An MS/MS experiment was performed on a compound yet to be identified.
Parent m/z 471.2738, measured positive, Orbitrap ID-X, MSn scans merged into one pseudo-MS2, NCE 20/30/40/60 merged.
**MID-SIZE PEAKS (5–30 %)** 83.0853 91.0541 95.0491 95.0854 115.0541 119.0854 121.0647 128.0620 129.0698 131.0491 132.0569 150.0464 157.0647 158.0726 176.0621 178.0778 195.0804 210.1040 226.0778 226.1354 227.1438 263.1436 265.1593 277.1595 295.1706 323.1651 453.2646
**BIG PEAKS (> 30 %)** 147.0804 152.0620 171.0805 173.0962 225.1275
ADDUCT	[M+H]+
FORMULA	C28H38O6
CLASS	Steroids and steroid derivatives / Hydroxysteroids
SMILES	CC12C=CC(=O)C=C1CCC1C2C(O)CC2(C)C1CC1OC(C3CCCCC3)OC12C(=O)CO
NAME	Desisobutyrylciclesonide
